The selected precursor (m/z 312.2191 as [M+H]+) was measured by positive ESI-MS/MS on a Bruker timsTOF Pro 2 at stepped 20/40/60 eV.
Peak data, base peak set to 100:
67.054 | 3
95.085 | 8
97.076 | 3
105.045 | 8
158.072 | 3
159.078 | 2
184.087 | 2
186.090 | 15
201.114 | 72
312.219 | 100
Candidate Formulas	C18H25N5 (+2.7 ppm), C14H31ClFN3O (-6.9 ppm), C17H29NO4 (+7.0 ppm); 12 CHNOPSFCl formulas within 10 ppm
Formula	C18H25N5
Precursor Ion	C18H26N5+
Fragments	201.114 C11H13N4+; 186.090 C10H10N4+; 105.045 C6H5N2+; 97.076 C5H9N2+; 95.085 C7H11+
Rdbe	9
Smiles	CCc1cc(NC2CCC(CN)CC2)nc(-c2ccncc2)n1
